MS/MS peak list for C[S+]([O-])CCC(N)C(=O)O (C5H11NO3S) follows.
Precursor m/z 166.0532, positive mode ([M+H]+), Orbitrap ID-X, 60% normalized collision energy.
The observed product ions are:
44.049; 2 C2H6N+
46.995; 5 CH3S+
56.049; 100 C3H6N+
57.021; 2 C2H3NO+
57.033; 2 C3H5O+
58.065; 3 C3H8N+
61.011; 2 C2H5S+
62.990; 7 CH3OS+
65.005; 4 CH5OS+
74.023; 32 C2H4NO2+
74.060; 2 C3H8NO+
75.026; 5 C3H7S+
102.055; 2 C4H8NO2+
